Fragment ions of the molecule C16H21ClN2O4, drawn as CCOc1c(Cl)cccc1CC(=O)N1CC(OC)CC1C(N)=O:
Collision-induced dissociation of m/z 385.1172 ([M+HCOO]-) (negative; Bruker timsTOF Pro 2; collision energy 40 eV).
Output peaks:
#mass/charge	INTENSITY	Ion
111.056	0.535	C5H7N2O-
143.083	0.264	C6H11N2O2-
144.082	0.111	C10H10N-
165.982	1.000	C8H3ClO2-
195.019	0.066
195.023	0.091
